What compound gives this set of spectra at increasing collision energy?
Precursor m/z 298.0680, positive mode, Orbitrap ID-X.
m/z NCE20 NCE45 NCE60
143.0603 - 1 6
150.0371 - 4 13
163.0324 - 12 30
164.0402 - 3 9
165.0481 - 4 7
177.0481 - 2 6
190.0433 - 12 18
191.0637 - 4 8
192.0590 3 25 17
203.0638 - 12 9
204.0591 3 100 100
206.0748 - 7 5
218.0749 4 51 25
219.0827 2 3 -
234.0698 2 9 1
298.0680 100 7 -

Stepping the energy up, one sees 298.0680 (C12H16N3O2S2+) lose its lead to 204.0591 (C10H10N3S+).
What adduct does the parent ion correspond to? [M+H]+. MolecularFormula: C12H15N3O2S2. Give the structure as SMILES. Cc1nc(N2CC(S(C)(=O)=O)C2)c2c(C)csc2n1.
